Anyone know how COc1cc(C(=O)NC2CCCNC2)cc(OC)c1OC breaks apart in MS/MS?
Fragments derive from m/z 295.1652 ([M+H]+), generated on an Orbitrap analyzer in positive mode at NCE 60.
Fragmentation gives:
53.039:26[C4H5+] 56.050:21[C3H6N+] 79.054:50 81.034:51[C5H5O+] 81.070:21 84.081:65[C5H10N+] 95.049:46[C6H7O+] 96.057:30[C6H8O+] 109.065:30[C7H9O+] 122.036:33[C7H6O2+] 124.052:50[C7H8O2+] 137.024:20 139.076:57[C8H11O2+] 152.047:98[C8H8O3+] 185.081:22 195.066:100[C10H11O4+]
